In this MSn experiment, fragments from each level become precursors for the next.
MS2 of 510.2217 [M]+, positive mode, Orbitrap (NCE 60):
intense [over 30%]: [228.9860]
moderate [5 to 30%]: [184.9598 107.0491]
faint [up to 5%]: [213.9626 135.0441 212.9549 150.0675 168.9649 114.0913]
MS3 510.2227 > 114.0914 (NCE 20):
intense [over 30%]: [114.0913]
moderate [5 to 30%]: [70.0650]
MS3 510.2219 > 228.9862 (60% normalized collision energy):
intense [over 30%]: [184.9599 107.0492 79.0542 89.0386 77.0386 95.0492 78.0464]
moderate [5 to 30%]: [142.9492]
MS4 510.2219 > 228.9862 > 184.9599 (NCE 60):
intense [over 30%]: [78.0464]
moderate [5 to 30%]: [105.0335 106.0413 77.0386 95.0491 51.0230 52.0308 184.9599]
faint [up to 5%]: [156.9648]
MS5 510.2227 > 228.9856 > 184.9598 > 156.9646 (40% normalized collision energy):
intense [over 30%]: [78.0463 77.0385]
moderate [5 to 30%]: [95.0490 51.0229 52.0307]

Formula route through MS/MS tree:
C26H41BrNO4+ -(C20H29BrO3)-> C6H12NO+
C26H41BrNO4+ -(C17H31NO2)-> C9H10BrO2+ -(C2H4O)-> C7H6BrO+ -(CO)-> C6H6Br+
{"formula": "C26H41BrNO4+", "class": "Lipids and lipid-like molecules > Prenol lipids > Monoterpenoids", "smiles": "COc1cc(Br)c(C[N+]2(CCOCCC3CCC4CC3C4(C)C)CCOCC2)cc1OC", "name": "Pinaverium"}
